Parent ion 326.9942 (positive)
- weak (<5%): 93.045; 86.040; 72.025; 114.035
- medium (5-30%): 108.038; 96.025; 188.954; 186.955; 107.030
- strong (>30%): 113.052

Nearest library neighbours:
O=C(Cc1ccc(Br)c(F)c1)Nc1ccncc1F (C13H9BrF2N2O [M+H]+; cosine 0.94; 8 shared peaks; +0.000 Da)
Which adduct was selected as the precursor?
[M+H]+
Predicted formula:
C13H9BrF2N2O
Q: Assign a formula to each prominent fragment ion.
186.955 C7H5BrF+, 108.038 C7H5F+, 96.025 C5H3FN+, 93.045 C5H5N2+
functional_groups:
amide, benzene ring, pyridine, aryl fluoride, aryl bromide
Structure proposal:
c1cc(Br)c(CC(=O)Nc2ccncc2F)cc1F
Instrument:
Bruker timsTOF Pro 2
CE:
60 eV
Collision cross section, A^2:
162.2
